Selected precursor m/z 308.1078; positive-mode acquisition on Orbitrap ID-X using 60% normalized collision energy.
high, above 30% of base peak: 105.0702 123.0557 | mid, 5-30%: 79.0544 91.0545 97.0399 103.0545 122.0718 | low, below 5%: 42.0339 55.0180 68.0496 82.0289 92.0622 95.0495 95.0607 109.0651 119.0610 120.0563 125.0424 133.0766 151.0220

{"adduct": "[M+H]+", "candidate_formulas": "C13H22ClNO3S (-1.2 ppm), C10H20ClF2NO5 (+2.3 ppm), C12H14FN7S (-3.3 ppm), C14H17F4NS (-4.1 ppm), C14H17N3O3S (+4.8 ppm); 23 CHNOPSFCl formulas within 5 ppm", "formula": "C14H17N3O3S", "groups": "sulfonamide, benzene ring", "smiles": "Cc1ccc(C)c(S(=O)(=O)NCCn2ncccc2=O)c1"}
